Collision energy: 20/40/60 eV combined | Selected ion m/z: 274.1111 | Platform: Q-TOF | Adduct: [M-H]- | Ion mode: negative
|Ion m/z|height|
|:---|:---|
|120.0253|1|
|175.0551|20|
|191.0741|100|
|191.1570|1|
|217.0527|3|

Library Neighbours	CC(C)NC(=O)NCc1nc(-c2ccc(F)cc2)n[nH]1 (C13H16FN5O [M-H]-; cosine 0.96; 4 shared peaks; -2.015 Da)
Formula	C13H14FN5O
Rdbe	9
Smiles	C=CCNC(=O)NCc1nc(-c2ccc(F)cc2)n[nH]1
